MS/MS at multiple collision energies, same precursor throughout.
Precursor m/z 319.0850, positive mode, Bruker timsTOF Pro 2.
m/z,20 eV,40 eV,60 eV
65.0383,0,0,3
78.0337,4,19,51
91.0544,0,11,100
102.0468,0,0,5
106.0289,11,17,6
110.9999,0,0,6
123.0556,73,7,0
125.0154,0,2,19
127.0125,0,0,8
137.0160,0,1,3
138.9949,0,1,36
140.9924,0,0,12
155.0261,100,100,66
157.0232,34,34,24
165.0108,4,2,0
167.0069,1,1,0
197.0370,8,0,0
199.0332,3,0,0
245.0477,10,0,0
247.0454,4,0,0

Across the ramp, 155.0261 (C8H8ClO+) is the base peak at the low end and 91.0544 (C7H7+) at the high end.
- Which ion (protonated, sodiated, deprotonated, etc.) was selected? [M+H]+
- Assign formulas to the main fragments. 245.0477 C13H10ClN2O+, 155.0261 C8H8ClO+, 125.0154 C7H6Cl+, 123.0556 C6H7N2O+, 106.0289 C6H4NO+, 91.0544 C7H7+, 78.0337 C5H4N+
- Neutral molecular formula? C16H15ClN2O3
- Give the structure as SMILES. COC(=O)CC(NC(=O)c1ccccn1)c1ccc(Cl)cc1
